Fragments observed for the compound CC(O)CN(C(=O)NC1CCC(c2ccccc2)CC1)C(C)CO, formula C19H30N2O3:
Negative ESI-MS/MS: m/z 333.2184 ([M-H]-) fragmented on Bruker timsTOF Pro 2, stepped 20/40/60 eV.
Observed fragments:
114.092	22
130.087	24
132.103	93
333.219	100
Collision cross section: 194.9
